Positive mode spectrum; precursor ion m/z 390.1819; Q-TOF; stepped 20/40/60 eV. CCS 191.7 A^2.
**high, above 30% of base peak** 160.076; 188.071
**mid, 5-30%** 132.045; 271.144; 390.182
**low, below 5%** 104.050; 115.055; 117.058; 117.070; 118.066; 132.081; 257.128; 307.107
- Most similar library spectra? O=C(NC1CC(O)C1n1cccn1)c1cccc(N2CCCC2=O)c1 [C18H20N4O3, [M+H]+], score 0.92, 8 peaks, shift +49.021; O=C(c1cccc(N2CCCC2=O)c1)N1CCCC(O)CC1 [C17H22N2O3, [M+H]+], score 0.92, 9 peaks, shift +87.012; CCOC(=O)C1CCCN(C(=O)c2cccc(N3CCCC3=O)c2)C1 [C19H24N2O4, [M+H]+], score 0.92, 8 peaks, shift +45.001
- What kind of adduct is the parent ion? [M+H]+
- Formula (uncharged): C23H23N3O3
- Identify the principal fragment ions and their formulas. 271.144 C16H19N2O2+; 188.071 C11H10NO2+; 160.076 C10H10NO+
- Functional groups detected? amide; lactam; benzene ring; piperidine
- Structural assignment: O=C1CCCN1c1cccc(C(=O)N2CCCCC2c2nc3ccccc3o2)c1
- Compound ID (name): 1-{3-[2-(1,3-benzoxazol-2-yl)piperidine-1-carbonyl]phenyl}pyrrolidin-2-one
